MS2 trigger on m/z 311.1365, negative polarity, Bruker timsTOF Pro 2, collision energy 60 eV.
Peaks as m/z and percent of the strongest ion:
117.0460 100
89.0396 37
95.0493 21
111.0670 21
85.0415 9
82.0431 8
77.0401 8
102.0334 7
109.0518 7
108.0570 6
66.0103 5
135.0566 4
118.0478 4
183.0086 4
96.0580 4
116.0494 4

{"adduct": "[M-H]-", "precursor_ion": "C14H15N8O-", "formula": "C14H16N8O", "rdbe": "11", "smiles": "Cc1nc(CNC(=O)C(C)n2nnc(-c3ccccc3)n2)n[nH]1"}
